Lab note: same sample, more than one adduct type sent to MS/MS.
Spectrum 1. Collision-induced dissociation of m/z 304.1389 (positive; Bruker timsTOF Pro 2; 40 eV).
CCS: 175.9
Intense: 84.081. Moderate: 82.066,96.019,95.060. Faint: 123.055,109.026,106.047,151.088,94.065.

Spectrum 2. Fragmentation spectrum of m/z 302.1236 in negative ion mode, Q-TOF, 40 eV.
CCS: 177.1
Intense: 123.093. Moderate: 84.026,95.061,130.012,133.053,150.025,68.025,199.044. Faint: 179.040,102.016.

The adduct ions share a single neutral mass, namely 303.1316 from 304.1389 as [M+H]+; 303.1309 from 302.1236 as [M-H]-.
Formula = C12H16F3N5O
Fragments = from the [M+H]+ precursor, 109.026 C4H4F3+, 96.019 C3H2N3O+, 84.081 C5H10N+, 82.066 C5H8N+
Smiles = O=C(NC1CC1C(F)(F)F)c1cnnn1C1CCNCC1
